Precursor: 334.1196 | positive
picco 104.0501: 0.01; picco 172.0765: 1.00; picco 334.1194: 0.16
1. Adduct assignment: [M+H]+
2. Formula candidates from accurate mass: C19H15N3O3 (+2.9 ppm), C11H16F5N3O3 (+3.4 ppm), C12H12FN9O2 (+7.6 ppm), C12H20FN5OS2 (+9.0 ppm), C9H25ClN5O2PS (-9.6 ppm); 70 CHNOPSFCl formulas within 10 ppm
3. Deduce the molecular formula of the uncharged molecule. C19H15N3O3
4. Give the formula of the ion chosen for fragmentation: C19H16N3O3+
5. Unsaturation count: 14
6. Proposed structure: Cc1oc(-c2ccccc2)nc1Cn1c(-c2ccccc2)noc1=O
7. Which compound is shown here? 4-[(5-methyl-2-phenyl-1,3-oxazol-4-yl)methyl]-3-phenyl-4,5-dihydro-1,2,4-oxadiazol-5-one
8. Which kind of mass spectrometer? Bruker timsTOF Pro 2
9. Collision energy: 20 eV
10. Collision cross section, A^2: 177.4
